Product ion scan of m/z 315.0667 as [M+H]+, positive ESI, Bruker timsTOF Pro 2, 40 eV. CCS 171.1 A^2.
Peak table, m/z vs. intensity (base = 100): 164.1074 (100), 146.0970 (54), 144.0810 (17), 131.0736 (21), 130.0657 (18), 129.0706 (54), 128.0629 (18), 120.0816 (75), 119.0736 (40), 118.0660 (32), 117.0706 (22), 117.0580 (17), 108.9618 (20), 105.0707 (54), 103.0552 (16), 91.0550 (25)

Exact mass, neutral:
314.0589
Formula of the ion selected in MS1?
C14H17Cl2N2O2+
Fragment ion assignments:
164.1074 C10H14NO+; 146.0970 C10H12N+; 120.0816 C8H10N+
Neutral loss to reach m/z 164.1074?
C4H3Cl2NO
Composition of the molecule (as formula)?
C14H16Cl2N2O2
Functional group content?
urea; benzene ring; morpholine
Putative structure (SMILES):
O=C(NCC=C(Cl)Cl)N1CCOC(c2ccccc2)C1
